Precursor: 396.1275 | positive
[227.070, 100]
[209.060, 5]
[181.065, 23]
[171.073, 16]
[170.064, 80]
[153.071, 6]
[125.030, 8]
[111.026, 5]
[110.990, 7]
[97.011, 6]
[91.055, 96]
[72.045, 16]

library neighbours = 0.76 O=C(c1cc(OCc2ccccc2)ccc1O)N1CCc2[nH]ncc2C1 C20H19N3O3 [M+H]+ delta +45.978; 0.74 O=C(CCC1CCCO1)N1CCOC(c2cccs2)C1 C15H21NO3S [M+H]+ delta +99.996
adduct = [M+H]+
candidate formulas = C10H24F2N5O5PS (-0.4 ppm), C18H20F2N3O3P (-2.1 ppm), C22H21NO4S (+2.8 ppm), C11H19ClFN9O4 (-7.7 ppm), C13H22ClF4N3O4 (-8.3 ppm); 147 CHNOPSFCl formulas within 10 ppm
formula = C22H21NO4S
fragments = 227.070 C14H11O3+; 181.065 C13H9O+; 170.064 C8H12NOS+; 91.055 C7H7+; 72.045 C3H6NO+
smiles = O=C(c1cc(OCc2ccccc2)ccc1O)N1CCOC(c2ccsc2)C1
name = 4-(benzyloxy)-2-[2-(thiophen-3-yl)morpholine-4-carbonyl]phenol
instrument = Bruker timsTOF Pro 2
collision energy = 40 eV
ccs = 194.2
